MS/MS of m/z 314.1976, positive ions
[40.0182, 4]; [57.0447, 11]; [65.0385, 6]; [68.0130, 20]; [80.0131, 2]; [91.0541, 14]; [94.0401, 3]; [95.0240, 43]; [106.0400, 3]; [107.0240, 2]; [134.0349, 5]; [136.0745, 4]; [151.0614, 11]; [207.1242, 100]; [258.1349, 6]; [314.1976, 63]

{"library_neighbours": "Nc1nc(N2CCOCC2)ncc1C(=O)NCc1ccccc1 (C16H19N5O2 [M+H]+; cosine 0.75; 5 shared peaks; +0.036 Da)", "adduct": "[M+H]+", "neutral_mass": "313.1903", "formula": "C17H23N5O", "precursor_ion": "C17H24N5O+", "diagnostic_ions": "91.0541 = benzyl/tropylium", "rdbe": "9", "smiles": "CCCCN(C)c1ncc(C(=O)NCc2ccccc2)c(N)n1", "name": "4-AMINO-N-BENZYL-2-[BUTYL(METHYL)AMINO]PYRIMIDINE-5-CARBOXAMIDE", "instrument": "Orbitrap ID-X, MSn scans merged into one pseudo-MS2", "collision_energy": "merged NCE 20/40/45/60"}
